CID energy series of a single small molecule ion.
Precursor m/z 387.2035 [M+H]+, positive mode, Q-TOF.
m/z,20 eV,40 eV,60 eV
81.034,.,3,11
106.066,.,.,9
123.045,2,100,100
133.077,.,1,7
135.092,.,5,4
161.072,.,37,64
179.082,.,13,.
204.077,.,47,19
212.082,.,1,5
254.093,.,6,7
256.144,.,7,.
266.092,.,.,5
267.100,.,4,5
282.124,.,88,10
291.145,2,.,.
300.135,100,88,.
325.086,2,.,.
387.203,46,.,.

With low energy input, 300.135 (C16H18N3O3+) is the prominent product ion; with high energy input, 123.045 (C7H7O2+) is.
Main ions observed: 300.135 C16H18N3O3+; 282.124 C16H16N3O2+; 204.077 C10H10N3O2+; 179.082 C9H11N2O2+; 161.072 C9H9N2O+; 123.045 C7H7O2+; 81.034 C5H5O+. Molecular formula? C20H26N4O4. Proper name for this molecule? 2,5-dimethyl-N-{[3-(morpholine-4-carbonyl)-4H,5H,6H,7H-pyrazolo[1,5-a]pyridin-5-yl]methyl}furan-3-carboxamide. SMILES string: Cc1cc(C(=O)NCC2CCn3ncc(C(=O)N4CCOCC4)c3C2)c(C)o1.
